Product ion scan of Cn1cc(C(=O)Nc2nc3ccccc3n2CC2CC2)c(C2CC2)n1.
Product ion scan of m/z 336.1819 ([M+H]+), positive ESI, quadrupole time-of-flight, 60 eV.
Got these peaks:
abundant (30-100%)	121.0766 94.0655 80.0499
less abundant (5-30%)	105.0453 106.0525 93.0450 93.0574 149.0715
